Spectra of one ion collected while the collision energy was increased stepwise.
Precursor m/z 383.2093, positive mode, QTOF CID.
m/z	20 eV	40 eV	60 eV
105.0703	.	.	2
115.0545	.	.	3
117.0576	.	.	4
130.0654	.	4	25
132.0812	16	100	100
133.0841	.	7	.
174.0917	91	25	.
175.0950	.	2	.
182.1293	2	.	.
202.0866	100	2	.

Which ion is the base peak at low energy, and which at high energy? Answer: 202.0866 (C12H12NO2+) and 132.0812 (C9H10N+), respectively.
{"adduct": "[M+H]+", "fragments": "202.0866 C12H12NO2+; 174.0917 C11H12NO+; 132.0812 C9H10N+; 130.0654 C9H8N+", "formula": "C21H26N4O3", "smiles": "CC(=O)N1Cc2ccccc2CC1C(=O)N1CCN(Cc2cc(C)no2)CC1"}
